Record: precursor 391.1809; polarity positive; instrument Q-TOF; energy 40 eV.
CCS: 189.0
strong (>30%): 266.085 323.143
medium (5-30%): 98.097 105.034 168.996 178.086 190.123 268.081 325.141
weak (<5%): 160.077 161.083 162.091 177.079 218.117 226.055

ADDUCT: [M+H]+
FRAGMENTS: 323.143 C16H23N2O3S+; 266.085 C13H16NO3S+; 168.996 C7H5O3S+
DIAGNOSTIC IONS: 105.034 = benzoyl
FORMULA: C19H26N4O3S
RDBE: 9
GROUPS: amide, sulfonamide, benzene ring, imidazole
SMILES: O=C(NCCCn1ccnc1)c1cccc(S(=O)(=O)N2CCCCCC2)c1
